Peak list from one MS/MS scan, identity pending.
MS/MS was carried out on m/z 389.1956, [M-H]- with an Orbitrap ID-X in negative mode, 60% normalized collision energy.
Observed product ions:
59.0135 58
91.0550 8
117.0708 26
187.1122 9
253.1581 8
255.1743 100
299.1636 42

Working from [M-H]-: M = 389.1956 + 1.0073 = 390.2029 Da.
Only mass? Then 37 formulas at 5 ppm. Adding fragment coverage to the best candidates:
C15H27FN6O5 +0.5 ppm, 100%
C16H31N4O5P -0.8 ppm, 100%
C18H26N6O4 +3.4 ppm, 100%
C22H30O6 -3.5 ppm, 100%
Result: C22H30O6 (-3.5 ppm, RDBE 8). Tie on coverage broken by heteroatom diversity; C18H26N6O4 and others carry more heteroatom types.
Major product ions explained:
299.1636 C19H23O3-, loss of C3H6O3
255.1743 C18H23O-, loss of C4H6O5
253.1581 C18H21O-, loss of C4H8O5
187.1122 C13H15O-, loss of C9H14O5
117.0708 C9H9-, loss of C13H20O6
91.0550 C7H7-, loss of C15H22O6
59.0135 C2H3O2-, loss of C20H26O4; acetate or sugar cross-ring ion
Cleaved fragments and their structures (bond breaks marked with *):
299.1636 *C1C=C(C(=O)O)C2(*)CCC(C)C(C)(CCc3ccoc3)C2C1
59.0135 *OC(C)=O
What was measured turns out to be CC(=O)OC1C=C(C(=O)O)C2(CO)CCC(C)C(C)(CCc3ccoc3)C2C1, i.e. C22H30O6.
Anyone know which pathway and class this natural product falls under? Terpenoids > Diterpenoids > Colensane and Clerodane diterpenoids
Producer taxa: Baccharis halimifolia
